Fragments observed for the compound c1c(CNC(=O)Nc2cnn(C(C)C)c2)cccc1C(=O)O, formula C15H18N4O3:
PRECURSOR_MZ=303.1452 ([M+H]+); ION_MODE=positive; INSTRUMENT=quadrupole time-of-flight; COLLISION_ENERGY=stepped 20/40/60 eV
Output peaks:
strong (>30%): 110.0357 [C4H4N3O+] 135.0452 [C8H7O2+] 243.0886 [C12H11N4O2+] 285.1353 [C15H17N4O2+] 303.1455 [C15H19N4O3+]
medium (5-30%): 77.0393 [C6H5+] 79.0548 [C6H7+] 84.0561 [C3H6N3+] 89.0391 [C7H5+] 106.0659 [C7H8N+] 134.0610 [C8H8NO+] 152.0821 [C7H10N3O+] 160.0406 [C9H6NO2+] 261.0988 [C12H13N4O3+]
weak (<5%): 91.0551 [C7H7+] 107.0503 [C7H7O+] 126.1035 [C6H12N3+] 132.0450 [C8H6NO+] 172.0882 226.0621 [C12H8N3O2+]
